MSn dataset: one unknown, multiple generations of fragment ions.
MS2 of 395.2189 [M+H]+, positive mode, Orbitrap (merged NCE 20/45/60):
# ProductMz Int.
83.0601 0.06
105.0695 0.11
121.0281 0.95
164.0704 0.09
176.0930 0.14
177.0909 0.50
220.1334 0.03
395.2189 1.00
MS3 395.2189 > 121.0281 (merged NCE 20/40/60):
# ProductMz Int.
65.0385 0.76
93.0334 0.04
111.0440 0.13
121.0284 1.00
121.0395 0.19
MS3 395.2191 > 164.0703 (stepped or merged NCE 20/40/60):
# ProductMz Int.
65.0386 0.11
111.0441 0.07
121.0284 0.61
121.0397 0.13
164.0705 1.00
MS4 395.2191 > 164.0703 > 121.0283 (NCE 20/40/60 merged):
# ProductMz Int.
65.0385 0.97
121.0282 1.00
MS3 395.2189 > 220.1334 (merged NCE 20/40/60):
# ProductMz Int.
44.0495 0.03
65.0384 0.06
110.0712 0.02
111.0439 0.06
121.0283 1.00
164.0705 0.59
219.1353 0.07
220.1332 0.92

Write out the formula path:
C21H27N6O2+ -(C14H22N6)-> C7H5O2+
C21H27N6O2+ -(C12H17N5)-> C9H10NO2+ -(C2H5N)-> C7H5O2+
C21H27N6O2+ -(C8H9N5)-> C13H18NO2+
formula: C21H26N6O2
smiles: CCCCOc1ccc(C(=O)NCCNc2cc(-n3ccnc3C)ncn2)cc1
